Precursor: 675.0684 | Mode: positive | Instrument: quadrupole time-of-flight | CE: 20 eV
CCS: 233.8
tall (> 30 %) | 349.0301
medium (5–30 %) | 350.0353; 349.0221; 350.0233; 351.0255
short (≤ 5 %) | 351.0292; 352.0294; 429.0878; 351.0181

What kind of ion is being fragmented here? [2M+Na]+
State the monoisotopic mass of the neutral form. 326.0395
MolecularFormula: C13H14N2O4S2
